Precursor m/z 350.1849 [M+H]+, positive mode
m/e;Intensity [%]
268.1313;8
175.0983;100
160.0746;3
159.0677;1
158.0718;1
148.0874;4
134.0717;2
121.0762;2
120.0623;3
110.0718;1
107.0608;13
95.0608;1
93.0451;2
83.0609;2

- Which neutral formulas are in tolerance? C17H19N9 (+3.7 ppm), C21H23N3O2 (-4.0 ppm), C9H20F5N9 (+4.1 ppm), C13H27ClF3N3O2 (+9.3 ppm); 38 CHNOPSFCl formulas within 10 ppm
- What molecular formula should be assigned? C17H19N9
- Annotate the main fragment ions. 268.1313 C13H14N7+; 175.0983 C9H11N4+
- Functional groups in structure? imidazole, pyrimidine
- Structure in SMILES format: Cn1ccnc1C(Nc1ncnc2c1ncn2C1CC1)c1nccn1C
- Which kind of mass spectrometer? Bruker timsTOF Pro 2
- CE: 40 eV
- Collision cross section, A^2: 185.5
